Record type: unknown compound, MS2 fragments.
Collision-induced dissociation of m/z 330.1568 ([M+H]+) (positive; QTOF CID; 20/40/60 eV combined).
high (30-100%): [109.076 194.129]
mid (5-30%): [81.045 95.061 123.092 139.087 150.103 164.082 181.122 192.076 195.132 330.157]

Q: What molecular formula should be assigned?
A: C16H19N5O3
Q: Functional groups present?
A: tertiary amine; morpholine; furan; pyrazole
Q: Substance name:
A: 2-(1-ethyl-1H-pyrazol-4-yl)-4-{[3-(furan-3-yl)-1,2,4-oxadiazol-5-yl]methyl}morpholine
Q: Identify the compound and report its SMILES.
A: C1COC(c2cnn(CC)c2)CN1Cc1nc(-c2ccoc2)no1
